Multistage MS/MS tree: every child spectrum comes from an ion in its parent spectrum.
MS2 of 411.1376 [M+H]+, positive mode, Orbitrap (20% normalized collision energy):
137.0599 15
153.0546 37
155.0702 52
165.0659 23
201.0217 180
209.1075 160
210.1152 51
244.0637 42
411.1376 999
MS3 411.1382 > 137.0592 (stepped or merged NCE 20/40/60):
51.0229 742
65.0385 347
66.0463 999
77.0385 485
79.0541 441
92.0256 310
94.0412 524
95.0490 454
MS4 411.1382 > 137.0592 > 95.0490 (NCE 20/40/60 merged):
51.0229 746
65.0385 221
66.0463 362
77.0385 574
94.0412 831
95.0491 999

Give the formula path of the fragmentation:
C22H23N2O4S+ -(C14H14N2O2S)-> C8H9O2+ -(C2H2O)-> C6H7O+
FORMULA	C22H22N2O4S
SMILES	COc1ccc(S(=O)(=O)N2CCN=C2Cc2cccc3ccccc23)cc1OC
